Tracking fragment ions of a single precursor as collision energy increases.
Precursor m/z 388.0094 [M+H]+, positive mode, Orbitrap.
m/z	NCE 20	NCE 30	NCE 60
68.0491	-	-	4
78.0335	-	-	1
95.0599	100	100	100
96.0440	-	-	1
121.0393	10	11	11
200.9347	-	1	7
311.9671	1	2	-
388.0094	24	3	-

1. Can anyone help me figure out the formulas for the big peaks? 121.0393 C6H5N2O+, 95.0599 C5H7N2+
2. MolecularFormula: C17H11BrFN3O2
3. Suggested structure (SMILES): O=C(Nc1cccnc1)c1cc(C(=O)c2c(F)cccc2Br)c[nH]1
4. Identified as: ERK5-IN-2
